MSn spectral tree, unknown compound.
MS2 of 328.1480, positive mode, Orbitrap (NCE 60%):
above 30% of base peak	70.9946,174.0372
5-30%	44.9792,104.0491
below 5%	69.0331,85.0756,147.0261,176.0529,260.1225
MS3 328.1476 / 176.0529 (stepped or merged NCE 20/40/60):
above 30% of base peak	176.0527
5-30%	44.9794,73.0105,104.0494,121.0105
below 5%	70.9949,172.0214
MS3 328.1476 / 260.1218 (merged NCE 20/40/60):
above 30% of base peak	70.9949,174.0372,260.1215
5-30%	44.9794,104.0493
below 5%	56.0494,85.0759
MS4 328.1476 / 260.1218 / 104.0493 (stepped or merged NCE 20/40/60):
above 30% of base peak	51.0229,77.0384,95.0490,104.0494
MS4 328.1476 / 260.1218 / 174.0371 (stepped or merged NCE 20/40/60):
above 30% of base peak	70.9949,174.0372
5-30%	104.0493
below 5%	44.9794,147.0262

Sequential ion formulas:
C18H22N3OS+, minus C8H12N2O gives C10H10NS+
C18H22N3OS+, minus C4H4O gives C14H18N3S+, minus C7H12N2S gives C7H6N+
C18H22N3OS+, minus C4H4O gives C14H18N3S+, minus C4H10N2 gives C10H8NS+
- Which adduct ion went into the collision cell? [M+H]+
- Chemical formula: C18H21N3OS
- What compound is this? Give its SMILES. O=C(C1CC1)N1CCN(Cc2csc(-c3ccccc3)n2)CC1
